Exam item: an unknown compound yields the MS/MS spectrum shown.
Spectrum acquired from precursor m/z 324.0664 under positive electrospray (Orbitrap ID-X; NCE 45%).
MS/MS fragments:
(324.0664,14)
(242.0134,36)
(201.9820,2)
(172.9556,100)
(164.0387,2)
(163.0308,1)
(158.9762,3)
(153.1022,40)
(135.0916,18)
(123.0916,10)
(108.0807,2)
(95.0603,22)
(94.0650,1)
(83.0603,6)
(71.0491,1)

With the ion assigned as [M+H]+, the free molecule has mass 324.0664 - 1.0073 = 323.0591.
The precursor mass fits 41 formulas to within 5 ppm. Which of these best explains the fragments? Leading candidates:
C14H15ClN3O2P +0.3 ppm, 100%
C15H15Cl2N3O -0.3 ppm, 100%
C9H12F2N5O4P -1.2 ppm, 100%
C11H16ClFN3O3P -3.3 ppm, 100%
Parsimony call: C15H15Cl2N3O (-0.3 ppm, RDBE 9) beats C14H15ClN3O2P, which covers the fragments equally but needs more heteroatom kinds.
Breaking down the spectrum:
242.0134 C11H10Cl2NO+, loss of C4H6N2
172.9556 C7H3Cl2O+, loss of C8H13N3
135.0916 C8H11N2+, loss of C7H5Cl2NO
123.0916 C7H11N2+, loss of C8H5Cl2NO
95.0603 C5H7N2+, loss of C10H9Cl2NO
83.0603 C4H7N2+, loss of C11H9Cl2NO
Fragment-to-structure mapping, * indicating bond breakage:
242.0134 *CC1CN(C(=O)c2cc(Cl)cc(Cl)c2)C1
172.9556 *C(=O)c1cc(Cl)cc(Cl)c1
135.0916 *CC(C*)Cn1cc(C)cn1
95.0603 *Cn1cc(C)cn1
Identified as Cc1cnn(CC2CN(C(=O)c3cc(Cl)cc(Cl)c3)C2)c1 (molecular formula C15H15Cl2N3O).
